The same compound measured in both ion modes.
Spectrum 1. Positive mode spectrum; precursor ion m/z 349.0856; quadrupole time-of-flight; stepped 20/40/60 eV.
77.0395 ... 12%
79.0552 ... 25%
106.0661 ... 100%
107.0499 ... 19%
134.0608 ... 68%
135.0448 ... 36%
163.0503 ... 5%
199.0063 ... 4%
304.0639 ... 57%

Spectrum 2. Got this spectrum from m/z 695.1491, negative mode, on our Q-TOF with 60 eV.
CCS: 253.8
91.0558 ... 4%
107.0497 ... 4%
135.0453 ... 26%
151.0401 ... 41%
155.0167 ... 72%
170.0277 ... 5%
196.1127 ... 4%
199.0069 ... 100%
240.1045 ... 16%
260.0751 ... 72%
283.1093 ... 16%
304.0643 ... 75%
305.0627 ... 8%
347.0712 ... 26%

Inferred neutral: 348.0783 from 349.0856 as [M+H]+, 348.0782 from 695.1491 as [2M-H]-
1. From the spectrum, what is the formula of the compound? C16H16N2O5S
2. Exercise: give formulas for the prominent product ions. from the [M+H]+ precursor, 304.0639 C15H14NO4S+, 135.0448 C8H7O2+, 134.0608 C8H8NO+, 106.0661 C7H8N+, 79.0552 C6H7+
3. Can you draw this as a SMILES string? Cc1cc(C(=O)O)ccc1S(=O)(=O)NC(C(N)=O)c1ccccc1
